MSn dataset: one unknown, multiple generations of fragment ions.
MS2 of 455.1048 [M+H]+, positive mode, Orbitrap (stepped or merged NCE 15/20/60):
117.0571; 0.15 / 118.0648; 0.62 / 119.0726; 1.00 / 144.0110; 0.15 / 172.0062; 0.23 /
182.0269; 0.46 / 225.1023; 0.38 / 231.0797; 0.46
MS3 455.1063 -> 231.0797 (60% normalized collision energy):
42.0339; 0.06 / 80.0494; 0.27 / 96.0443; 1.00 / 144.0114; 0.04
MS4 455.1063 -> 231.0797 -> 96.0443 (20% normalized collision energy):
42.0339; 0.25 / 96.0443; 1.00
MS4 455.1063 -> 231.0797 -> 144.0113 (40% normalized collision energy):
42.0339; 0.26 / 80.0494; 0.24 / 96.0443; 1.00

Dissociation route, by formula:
C18H23N4O6S2+ -(C9H8N2O3S)-> C9H15N2O3S+ -(C4H9NO)-> C5H6NO2S+
FORMULA: C18H22N4O6S2
SMILES: Cn1cc(S(=O)(=O)N2CCOCC2)cc1C(=O)NS(=O)(=O)N1CCc2ccccc21
